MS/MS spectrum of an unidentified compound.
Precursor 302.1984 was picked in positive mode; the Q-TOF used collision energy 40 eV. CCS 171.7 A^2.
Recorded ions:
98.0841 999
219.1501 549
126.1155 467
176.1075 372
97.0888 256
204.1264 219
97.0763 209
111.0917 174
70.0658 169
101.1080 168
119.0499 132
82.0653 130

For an [M+H]+ ion, the uncharged species has mass 302.1984 - 1.0073 = 301.1911 Da.
The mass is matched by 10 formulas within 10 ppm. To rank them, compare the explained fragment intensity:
C16H23N5O +2.9 ppm, 100%
C13H24FN5O2 -0.9 ppm, 73%
C14H28N3O2P -2.6 ppm, 73%
The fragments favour C16H23N5O (+2.9 ppm; RDBE 8).
Formulas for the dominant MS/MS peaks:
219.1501 C13H19N2O+, loss of C3H5N3
176.1075 C11H14NO+, loss of C5H10N4
126.1155 C7H14N2+, loss of C9H10N3O
98.0841 C5H10N2+, loss of C11H14N3O
97.0888 C6H11N+, loss of C10H13N4O
Identified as Cn1cnnc1CN1CCN(CCOc2ccccc2)CC1 (molecular formula C16H23N5O).
